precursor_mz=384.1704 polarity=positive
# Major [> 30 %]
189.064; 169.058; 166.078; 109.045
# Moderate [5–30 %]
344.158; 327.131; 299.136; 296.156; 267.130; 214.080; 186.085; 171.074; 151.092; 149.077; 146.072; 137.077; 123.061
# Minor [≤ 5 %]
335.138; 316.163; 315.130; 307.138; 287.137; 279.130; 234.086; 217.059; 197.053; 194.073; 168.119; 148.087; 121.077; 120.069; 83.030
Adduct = [M+H]+
Candidate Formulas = C16H31ClNO5P (+0.7 ppm), C14H27FN3O6P (+2.5 ppm), C19H21F4N3O (+2.7 ppm); 83 CHNOPSFCl formulas within 10 ppm
Formula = C19H21F4N3O
Fragments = 344.158 C19H20F2N3O+, 146.072 C8H8N3+, 109.045 C7H6F+
Groups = amide; benzene ring; pyrazole; trifluoromethyl; aryl fluoride
Smiles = CC(C)(CNC(=O)C1CCc2[nH]nc(C(F)(F)F)c2C1)c1cccc(F)c1
Instrument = Bruker timsTOF Pro 2
Collision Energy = 40 eV
Ccs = 180.6
